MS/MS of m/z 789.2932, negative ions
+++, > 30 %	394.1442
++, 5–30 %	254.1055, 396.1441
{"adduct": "[2M-H]-", "formula": "C21H22ClN5O", "smiles": "CC(c1ccccc1Cl)N1CCN(C(=O)c2ccc(-c3ncn[nH]3)cc2)CC1", "instrument": "Bruker timsTOF Pro 2", "collision_energy": "60 eV", "ccs": "278.1"}
